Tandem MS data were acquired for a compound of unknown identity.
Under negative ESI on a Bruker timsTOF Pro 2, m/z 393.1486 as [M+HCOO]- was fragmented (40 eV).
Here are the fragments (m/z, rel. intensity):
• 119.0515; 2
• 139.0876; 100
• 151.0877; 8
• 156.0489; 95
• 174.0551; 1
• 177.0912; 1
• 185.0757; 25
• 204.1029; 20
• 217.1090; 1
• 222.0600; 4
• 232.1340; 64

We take [M+HCOO]-, so the intact neutral weighs 393.1486 - 44.9982 = 348.1504 Da.
Mass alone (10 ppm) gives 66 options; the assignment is C18H24N2O3S, error -1.1 ppm, RDBE 8.
Sub-formulas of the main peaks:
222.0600 C11H12NO2S-, loss of C8H13NO3
204.1029 C12H14NO2-, loss of C7H11NO3S
185.0757 C8H13N2OS-, loss of C11H12O4
156.0489 C7H10NOS-, loss of C12H15NO4
151.0877 C8H11N2O-, loss of C11H14O4S
139.0876 C7H11N2O-, loss of C12H14O4S
Rough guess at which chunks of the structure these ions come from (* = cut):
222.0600 *SCN(*)C(=O)CCc1ccc(OC)cc1
185.0757 *N1CSCC1C(=O)NCC1CC1
156.0489 *SCC(*)C(=O)NCC1CC1
Conclusion: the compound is COc1ccc(CCC(=O)N2CSCC2C(=O)NCC2CC2)cc1, formula C18H24N2O3S.
